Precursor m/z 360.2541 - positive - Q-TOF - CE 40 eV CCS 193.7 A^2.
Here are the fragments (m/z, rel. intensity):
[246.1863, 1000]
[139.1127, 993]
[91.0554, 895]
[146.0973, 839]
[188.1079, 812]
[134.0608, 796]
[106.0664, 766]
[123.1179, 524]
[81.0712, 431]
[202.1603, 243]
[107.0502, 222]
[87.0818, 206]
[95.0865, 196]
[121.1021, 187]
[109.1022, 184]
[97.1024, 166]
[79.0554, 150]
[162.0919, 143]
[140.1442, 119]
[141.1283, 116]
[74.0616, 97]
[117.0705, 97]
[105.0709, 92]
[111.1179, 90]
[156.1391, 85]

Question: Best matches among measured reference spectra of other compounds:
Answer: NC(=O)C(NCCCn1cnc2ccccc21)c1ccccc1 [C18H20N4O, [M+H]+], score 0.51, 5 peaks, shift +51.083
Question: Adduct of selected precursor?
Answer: [M+H]+
Question: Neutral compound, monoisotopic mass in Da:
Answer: 359.2460
Question: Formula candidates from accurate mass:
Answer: C19H34FNO4 (-1.0 ppm), C22H33NO3 (+2.2 ppm), C19H37NO3S (-7.2 ppm), C18H29N7O (+9.6 ppm); 15 CHNOPSFCl formulas within 10 ppm
Question: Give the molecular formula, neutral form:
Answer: C22H33NO3
Question: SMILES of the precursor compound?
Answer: CC(C)(C)C1CC(NC(=O)C(OC2CCCC2)c2ccccc2)CCO1
